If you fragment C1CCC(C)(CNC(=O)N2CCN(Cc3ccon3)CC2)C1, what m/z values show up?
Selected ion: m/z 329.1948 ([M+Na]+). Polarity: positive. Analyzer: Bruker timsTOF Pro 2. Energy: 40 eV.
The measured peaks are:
**Big peaks (over 30%)** 99.093
**Mid-size peaks (5 to 30%)** 70.065	238.188	84.070
**Small peaks (up to 5%)** 238.196	97.101
